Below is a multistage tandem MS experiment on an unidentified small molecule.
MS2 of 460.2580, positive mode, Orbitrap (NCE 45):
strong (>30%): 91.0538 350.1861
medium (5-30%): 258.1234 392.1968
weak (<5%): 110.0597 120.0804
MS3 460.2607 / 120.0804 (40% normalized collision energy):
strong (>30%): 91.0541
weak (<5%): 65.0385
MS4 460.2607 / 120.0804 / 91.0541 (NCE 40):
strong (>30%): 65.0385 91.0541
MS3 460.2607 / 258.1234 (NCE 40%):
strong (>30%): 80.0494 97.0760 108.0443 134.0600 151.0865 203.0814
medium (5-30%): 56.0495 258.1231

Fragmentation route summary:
C28H34N3O3+, minus C20H24N2O3 gives C8H10N+, minus CH3N gives C7H7+
C28H34N3O3+, minus C14H18O gives C14H16N3O2+
What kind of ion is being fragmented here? [M+H-H2O]+
Top-ranked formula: C28H35N3O4
Annotated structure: COc1ccc(C(=O)N(C2CCCC2)C2(C(=O)NCc3ccccc3)CCN(C(C)=O)CC2)cc1
Structure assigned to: 1-ACETYL-N-BENZYL-4-(N-CYCLOPENTYL4-METHOXYBENZAMIDO)PIPERIDINE-4-CARBOXAMIDE
